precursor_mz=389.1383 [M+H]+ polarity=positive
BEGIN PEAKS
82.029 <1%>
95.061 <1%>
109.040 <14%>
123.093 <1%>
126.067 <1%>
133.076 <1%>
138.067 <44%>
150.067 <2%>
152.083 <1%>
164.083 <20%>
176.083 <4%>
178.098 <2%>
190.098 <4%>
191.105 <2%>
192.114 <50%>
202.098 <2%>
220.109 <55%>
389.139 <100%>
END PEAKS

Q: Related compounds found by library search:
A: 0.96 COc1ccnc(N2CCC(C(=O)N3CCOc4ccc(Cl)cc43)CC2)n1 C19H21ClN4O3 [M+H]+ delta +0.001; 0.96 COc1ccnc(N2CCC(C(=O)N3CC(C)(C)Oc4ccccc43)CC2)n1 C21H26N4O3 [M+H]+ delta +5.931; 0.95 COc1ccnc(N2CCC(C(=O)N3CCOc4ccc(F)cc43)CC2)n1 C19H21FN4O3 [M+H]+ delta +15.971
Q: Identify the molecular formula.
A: C19H21ClN4O3
Q: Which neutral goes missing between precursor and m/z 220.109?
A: C8H8ClNO
Q: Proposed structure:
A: COc1ccnc(N2CCC(C(=O)N3CCOc4c(Cl)cccc43)CC2)n1
Q: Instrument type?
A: Bruker timsTOF Pro 2
Q: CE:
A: stepped 20/40/60 eV
Q: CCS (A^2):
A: 191.6
